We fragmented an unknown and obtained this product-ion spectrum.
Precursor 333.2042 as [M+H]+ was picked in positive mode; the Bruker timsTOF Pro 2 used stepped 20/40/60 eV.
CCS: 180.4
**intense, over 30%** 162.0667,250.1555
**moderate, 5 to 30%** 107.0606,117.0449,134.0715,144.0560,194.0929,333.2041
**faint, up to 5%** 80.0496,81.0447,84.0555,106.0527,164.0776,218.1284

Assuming [M+H]+, subtracting the adduct gives 333.2042 - 1.0073 = 332.1969 Da for the neutral.
Candidates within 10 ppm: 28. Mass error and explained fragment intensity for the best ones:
C16H24N6O2 +2.6 ppm, 100%
C11H25ClN10 +5.1 ppm, 81%
C20H28O4 -5.5 ppm, 88%
Annotation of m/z 117.0449 as C7H5N2+ requires C16H24N6O2; C20H28O4 cannot supply it.
The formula C16H24N6O2 best accounts for the observed fragments, at +2.6 ppm and RDBE 8.
With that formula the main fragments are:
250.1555 C13H20N3O2+, loss of C3H5N3
194.0929 C9H12N3O2+, loss of C7H13N3
162.0667 C8H8N3O+, loss of C8H17N3O
144.0560 C8H6N3+, loss of C8H19N3O2
134.0715 C7H8N3+, loss of C9H17N3O2
117.0449 C7H5N2+, loss of C9H20N4O2
107.0606 C6H7N2+, loss of C10H18N4O2
81.0447 C4H5N2+, loss of C12H20N4O2
80.0496 C5H6N+, loss of C11H19N5O2
Structure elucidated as COC1CC(c2nncn2C)N(c2cncc(OCC(C)C)n2)C1; its formula is C16H24N6O2.
Similar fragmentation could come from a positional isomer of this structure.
